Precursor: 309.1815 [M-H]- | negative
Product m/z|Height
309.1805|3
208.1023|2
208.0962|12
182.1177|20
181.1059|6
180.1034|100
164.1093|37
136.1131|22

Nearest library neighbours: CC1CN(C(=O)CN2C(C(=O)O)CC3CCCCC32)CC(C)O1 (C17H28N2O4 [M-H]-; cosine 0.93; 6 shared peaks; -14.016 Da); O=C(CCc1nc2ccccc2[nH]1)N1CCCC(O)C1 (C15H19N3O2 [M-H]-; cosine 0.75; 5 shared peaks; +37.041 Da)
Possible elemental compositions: C16H26N2O4 (-1.6 ppm), C9H23FN8O3 (+3.4 ppm), C13H27FN2O5 (-5.2 ppm); 21 CHNOPSFCl formulas within 10 ppm
Molecular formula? C16H26N2O4
Assign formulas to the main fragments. 208.0962 C11H14NO3-; 182.1177 C10H16NO2-; 180.1034 C10H14NO2-; 164.1093 C10H14NO-; 136.1131 C9H14N-
Going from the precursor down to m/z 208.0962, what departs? C5H11NO
Report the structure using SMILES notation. C(=O)(CN1C(C(=O)O)CC2CCCCC21)N1CCOC(C)C1
Identify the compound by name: 1-[2-(2-methylmorpholin-4-yl)-2-oxoethyl]-octahydro-1H-indole-2-carboxylic acid
Instrument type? Bruker timsTOF Pro 2
Collision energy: 40 eV
Collision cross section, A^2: 172.1
